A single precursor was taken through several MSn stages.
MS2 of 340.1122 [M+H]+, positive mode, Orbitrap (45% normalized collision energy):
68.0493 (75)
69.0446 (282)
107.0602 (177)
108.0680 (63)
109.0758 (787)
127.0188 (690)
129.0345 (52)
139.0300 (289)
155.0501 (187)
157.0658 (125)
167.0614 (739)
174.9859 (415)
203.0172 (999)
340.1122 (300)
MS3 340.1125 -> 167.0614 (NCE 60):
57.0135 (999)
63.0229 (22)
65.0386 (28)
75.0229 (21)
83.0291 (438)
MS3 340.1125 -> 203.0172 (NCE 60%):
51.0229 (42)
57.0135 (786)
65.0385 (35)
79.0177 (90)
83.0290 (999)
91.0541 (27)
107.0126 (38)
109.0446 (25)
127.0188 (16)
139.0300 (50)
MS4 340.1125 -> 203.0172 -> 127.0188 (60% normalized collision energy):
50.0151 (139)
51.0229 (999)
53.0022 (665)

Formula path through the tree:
C15H19FN3O3S+ -(C7H11N3)-> C8H8FO3S+
Formula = C15H18FN3O3S
Smiles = CCOc1ccc(S(=O)(=O)N2CC(Cn3ccnc3)C2)cc1F
Name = 1-{[1-(4-ethoxy-3-fluorobenzenesulfonyl)azetidin-3-yl]methyl}-1H-imidazole
